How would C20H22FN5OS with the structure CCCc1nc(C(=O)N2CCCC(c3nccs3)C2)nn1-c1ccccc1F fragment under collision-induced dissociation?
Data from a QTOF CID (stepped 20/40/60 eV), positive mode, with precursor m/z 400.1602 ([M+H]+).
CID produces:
strong (>30%): 152.054 232.089 [C12H11FN3O+] 400.162 [C20H23FN5OS+]
medium (5-30%): 135.036 137.030 249.115 [C12H14FN4O+] 250.101
weak (<5%): 83.030 95.030 [C6H4F+] 123.036 136.028 163.031 [C8H7N2S+] 315.162 [C17H20FN4O+]
Ion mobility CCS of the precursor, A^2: 196.3
